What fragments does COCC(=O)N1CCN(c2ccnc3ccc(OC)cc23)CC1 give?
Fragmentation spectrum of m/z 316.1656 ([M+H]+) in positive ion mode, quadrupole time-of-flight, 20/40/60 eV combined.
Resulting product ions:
117.058:9[C8H7N+] 142.087:11[C7H12NO2+] 145.053:16[C9H7NO+] 173.079:11 185.071:4[C11H9N2O+] 186.079:4[C11H10N2O+] 187.087:14[C11H11N2O+] 201.102:16[C12H13N2O+] 244.144:10[C14H18N3O+] 316.166:100[C17H22N3O3+]
